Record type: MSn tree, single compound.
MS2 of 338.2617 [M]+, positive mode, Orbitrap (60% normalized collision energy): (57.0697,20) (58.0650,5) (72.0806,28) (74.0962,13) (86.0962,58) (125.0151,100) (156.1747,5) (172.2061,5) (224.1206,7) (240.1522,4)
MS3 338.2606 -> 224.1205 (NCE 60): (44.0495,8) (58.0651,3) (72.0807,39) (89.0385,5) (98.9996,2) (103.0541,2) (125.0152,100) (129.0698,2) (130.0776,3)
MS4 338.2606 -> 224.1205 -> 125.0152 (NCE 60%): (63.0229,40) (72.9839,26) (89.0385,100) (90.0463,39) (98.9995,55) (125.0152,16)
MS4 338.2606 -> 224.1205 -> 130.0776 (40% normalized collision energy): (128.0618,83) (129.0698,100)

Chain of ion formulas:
C21H37ClN+ -(C8H18)-> C13H19ClN+ -(C6H13N)-> C7H6Cl+
C21H37ClN+ -(C8H18)-> C13H19ClN+ -(C3H9ClN)-> C10H10+
- Proposed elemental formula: C21H37ClN+
- Class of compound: Benzene and substituted derivatives / Phenylbutylamines
- SMILES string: CCCCCCC[N+](CC)(CC)CCCCc1ccc(Cl)cc1
- Chemical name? Clofilium
